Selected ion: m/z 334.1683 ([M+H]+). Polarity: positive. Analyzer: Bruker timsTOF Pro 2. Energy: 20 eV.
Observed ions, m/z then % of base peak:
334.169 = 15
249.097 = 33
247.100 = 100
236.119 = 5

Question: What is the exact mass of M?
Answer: 333.1608
Question: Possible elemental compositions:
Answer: C18H24ClN3O (+0.7 ppm), C11H20F5N5O (+6.7 ppm), C19H27NS2 (+7.6 ppm); 36 CHNOPSFCl formulas within 10 ppm
Question: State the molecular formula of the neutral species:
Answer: C18H24ClN3O
Question: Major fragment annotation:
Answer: 247.100 C14H16ClN2+
Question: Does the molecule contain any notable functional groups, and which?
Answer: tertiary amine; nitrile; benzene ring; piperidine; morpholine; aryl chloride
Question: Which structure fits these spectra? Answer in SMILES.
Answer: N#Cc1cc(Cl)ccc1CN1CCC(CN2CCOCC2)CC1
